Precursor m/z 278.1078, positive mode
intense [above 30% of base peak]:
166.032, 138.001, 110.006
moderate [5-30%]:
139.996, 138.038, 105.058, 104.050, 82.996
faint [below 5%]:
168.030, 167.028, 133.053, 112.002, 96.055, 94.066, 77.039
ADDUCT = [M+H]+
FORMULA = C12H15N5OS
SMILES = CCSc1ccc(C(=O)NCCc2nnc[nH]2)cn1
INSTRUMENT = Bruker timsTOF Pro 2
COLLISION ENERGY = 40 eV
CCS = 171.2
